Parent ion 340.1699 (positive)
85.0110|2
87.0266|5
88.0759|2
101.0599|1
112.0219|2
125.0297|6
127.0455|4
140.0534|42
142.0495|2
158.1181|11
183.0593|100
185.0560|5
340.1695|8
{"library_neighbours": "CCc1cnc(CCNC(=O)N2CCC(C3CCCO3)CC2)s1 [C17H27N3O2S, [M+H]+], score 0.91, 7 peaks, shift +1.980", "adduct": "[M+H]+", "neutral_mass": "339.1617", "candidate_formulas": "C13H26FN3O4S (-0.5 ppm), C16H25N3O3S (+2.8 ppm), C15H24F3NO4 (-9.2 ppm); 41 CHNOPSFCl formulas within 10 ppm", "formula": "C16H25N3O3S", "fragments": "183.0593 C8H11N2OS+; 158.1181 C8H16NO2+; 140.0534 C7H10NS+; 127.0455 C6H9NS+; 125.0297 C6H7NS+", "groups": "urea; morpholine; thiazole", "smiles": "CCc1cnc(CCNC(=O)N2CC(C)OC3(CCOC3)C2)s1", "instrument": "Bruker timsTOF Pro 2", "collision_energy": "20/40/60 eV combined", "ccs": "184.9"}
